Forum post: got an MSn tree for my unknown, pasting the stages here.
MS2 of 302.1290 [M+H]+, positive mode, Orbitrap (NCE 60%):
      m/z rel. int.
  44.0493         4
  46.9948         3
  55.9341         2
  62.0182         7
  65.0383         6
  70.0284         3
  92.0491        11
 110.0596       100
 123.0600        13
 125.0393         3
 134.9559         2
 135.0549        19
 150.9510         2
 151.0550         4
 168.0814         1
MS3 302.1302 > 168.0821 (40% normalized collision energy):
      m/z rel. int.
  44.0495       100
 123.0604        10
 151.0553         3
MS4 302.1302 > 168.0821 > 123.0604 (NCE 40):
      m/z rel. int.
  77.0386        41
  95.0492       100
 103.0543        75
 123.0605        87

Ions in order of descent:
C16H17FN3O2+ -(C7H6N2O)-> C9H11FNO+ -(CH3NO)-> C8H8F+
Which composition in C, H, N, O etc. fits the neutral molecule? C16H16FN3O2. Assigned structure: O=C(NCc1ccccn1)N1CCOc2cccc(F)c2C1.
